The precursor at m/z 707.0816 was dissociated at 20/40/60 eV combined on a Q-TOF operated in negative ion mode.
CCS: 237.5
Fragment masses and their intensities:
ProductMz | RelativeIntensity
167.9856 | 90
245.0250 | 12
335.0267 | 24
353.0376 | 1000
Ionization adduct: [2M-H]-
What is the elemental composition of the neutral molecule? C15H15ClN2O4S
Precursor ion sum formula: C30H29Cl2N4O8S2-
For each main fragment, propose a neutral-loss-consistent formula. 167.9856 C7H3ClNO2-
Any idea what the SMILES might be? c1(C(=O)Nc2cccc(Cl)c2O)cccc(S(=O)(=O)NCC)c1
